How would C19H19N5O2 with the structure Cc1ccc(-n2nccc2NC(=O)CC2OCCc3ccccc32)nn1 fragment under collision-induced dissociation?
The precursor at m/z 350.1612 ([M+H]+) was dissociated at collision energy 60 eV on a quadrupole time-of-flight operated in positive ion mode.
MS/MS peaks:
1) 77.040 = 21
2) 79.055 = 24
3) 80.051 = 6
4) 81.058 = 6
5) 91.055 = 13
6) 93.045 = 11
7) 103.055 = 23
8) 105.071 = 73
9) 107.061 = 3
10) 109.064 = 16
11) 110.072 = 7
12) 115.055 = 20
13) 121.076 = 3
14) 128.063 = 5
15) 129.070 = 4
16) 133.065 = 100
17) 135.067 = 4
18) 159.067 = 10
19) 176.093 = 23
20) 202.073 = 6
